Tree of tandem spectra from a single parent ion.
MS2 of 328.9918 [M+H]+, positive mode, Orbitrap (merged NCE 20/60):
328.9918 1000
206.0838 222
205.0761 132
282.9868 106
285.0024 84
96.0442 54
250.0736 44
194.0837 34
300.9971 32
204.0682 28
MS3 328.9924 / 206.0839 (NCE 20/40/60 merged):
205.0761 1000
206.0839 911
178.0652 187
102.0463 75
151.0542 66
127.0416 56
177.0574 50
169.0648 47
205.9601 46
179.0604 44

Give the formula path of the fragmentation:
C15H10BrN2O2+, minus CBrO2 gives C14H10N2+
Which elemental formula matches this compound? C15H9BrN2O2
Elucidated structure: O=C(O)c1cc(-c2ccccn2)nc2ccc(Br)cc12
